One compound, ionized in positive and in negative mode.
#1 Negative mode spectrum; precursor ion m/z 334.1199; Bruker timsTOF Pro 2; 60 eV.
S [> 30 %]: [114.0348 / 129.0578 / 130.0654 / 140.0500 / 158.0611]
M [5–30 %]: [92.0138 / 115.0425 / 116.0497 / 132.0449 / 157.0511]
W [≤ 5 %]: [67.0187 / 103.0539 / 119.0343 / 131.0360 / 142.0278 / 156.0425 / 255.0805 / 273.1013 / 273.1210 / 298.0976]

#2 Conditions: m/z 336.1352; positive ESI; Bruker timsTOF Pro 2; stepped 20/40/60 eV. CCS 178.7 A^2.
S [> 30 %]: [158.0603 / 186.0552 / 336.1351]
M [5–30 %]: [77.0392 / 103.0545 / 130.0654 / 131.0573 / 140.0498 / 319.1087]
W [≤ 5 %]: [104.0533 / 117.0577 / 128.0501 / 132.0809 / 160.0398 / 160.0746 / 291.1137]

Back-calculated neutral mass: 335.1272 from 334.1199 as [M-H]-; 335.1279 from 336.1352 as [M+H]+.
Molecular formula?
C19H17N3O3
List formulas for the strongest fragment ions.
from the [M+H]+ precursor, 319.1087 C19H15N2O3+, 186.0552 C11H8NO2+, 158.0603 C10H8NO+, 130.0654 C9H8N+, 103.0545 C8H7+
Structural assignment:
O=C(Nc1cccc(C(N)=O)c1C)c1ccc(-c2ccco2)nc1C
What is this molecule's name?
N-(3-carbamoyl-2-methylphenyl)-6-(furan-2-yl)-2-methylpyridine-3-carboxamide
